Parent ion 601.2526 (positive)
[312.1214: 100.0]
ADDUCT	[2M+Na]+
FORMULA	C16H19NO4
INSTRUMENT	Bruker timsTOF Pro 2
COLLISION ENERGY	40 eV
CCS	250.1
